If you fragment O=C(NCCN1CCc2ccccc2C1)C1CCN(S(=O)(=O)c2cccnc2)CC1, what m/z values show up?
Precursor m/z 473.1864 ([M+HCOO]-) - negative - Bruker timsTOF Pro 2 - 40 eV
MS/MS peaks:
Strong, 30-100%: 141.996 157.008 427.182 | Medium, 5-30%: 142.000 | Weak, 0-5%: 93.047 251.047
CCS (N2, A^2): 208.0
